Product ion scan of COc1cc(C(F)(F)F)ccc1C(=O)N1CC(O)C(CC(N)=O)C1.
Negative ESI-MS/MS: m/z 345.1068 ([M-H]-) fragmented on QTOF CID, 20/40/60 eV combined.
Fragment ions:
84.009 2 [C3H2NO2-], 108.045 3 [C6H6NO-], 145.027 44 [C7H4F3-], 151.050 6, 161.021 11, 175.037 5, 200.034 28 [C9H5F3NO-], 218.043 5 [C9H7F3NO2-], 228.029 25 [C10H5F3NO2-], 232.060 6 [C10H9F3NO2-]
252.064 5 [C13H9F3NO-], 260.054 49 [C11H9F3NO3-], 284.089 18 [C14H13F3NO2-], 313.081 8 [C14H12F3N2O3-], 327.098 66 [C15H14F3N2O3-], 345.108 100 [C15H16F3N2O4-]
CCS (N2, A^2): 182.8
